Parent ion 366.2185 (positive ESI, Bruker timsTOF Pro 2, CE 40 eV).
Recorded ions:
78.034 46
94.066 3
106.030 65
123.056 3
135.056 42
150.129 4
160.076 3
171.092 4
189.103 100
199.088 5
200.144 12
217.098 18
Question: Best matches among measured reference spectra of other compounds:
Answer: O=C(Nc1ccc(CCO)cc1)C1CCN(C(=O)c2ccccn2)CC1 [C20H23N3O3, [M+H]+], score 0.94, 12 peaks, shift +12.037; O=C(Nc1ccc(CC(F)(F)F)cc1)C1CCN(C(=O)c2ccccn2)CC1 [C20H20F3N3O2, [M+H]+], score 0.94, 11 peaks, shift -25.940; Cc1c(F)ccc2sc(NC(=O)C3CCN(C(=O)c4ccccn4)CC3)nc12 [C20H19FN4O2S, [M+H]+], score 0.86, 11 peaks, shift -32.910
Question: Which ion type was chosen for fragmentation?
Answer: [M+H]+
Question: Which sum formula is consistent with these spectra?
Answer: C22H27N3O2
Question: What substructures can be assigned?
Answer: amide, benzene ring, pyridine, piperidine
Question: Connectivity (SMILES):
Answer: c1cc(C(C)(C)C)ccc1NC(=O)C1CCN(C(=O)c2ccccn2)CC1
